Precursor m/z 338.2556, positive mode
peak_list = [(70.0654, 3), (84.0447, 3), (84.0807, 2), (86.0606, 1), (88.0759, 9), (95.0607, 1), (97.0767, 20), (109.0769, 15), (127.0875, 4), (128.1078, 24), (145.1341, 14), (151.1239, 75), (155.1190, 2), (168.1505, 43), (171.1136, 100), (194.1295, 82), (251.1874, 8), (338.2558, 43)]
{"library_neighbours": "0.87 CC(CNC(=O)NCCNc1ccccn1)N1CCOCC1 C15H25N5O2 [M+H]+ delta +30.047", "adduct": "[M+H]+", "formula": "C17H31N5O2", "precursor_ion": "C17H32N5O2+", "smiles": "Cc1cc(C)n(CC(C)CNC(=O)NCC(C)N2CCOCC2)n1", "instrument": "Bruker timsTOF Pro 2", "collision_energy": "stepped 20/40/60 eV", "ccs": "182.8"}
